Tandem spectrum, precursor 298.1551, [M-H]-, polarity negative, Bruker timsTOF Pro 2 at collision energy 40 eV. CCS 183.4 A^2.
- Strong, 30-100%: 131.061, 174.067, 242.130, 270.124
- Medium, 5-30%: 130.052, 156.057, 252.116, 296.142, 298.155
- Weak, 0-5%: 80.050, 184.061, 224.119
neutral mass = 299.1634
precursor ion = C17H20N3O2-
fragments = 270.124 C15H16N3O2-, 252.116 C15H14N3O-, 242.130 C14H16N3O-, 174.067 C9H8N3O-, 156.057 C9H6N3-, 131.061 C8H7N2-, 130.052 C8H6N2-
neutral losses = C2H4 (ethylene) to 270.124
formula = C17H21N3O2
rdbe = 9
groups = amide; alcohol; benzene ring; pyrrolidine; pyrazole
smiles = Cc1cc(C(=O)N2CCC(O)C23CCCC3)c2n[nH]cc2c1
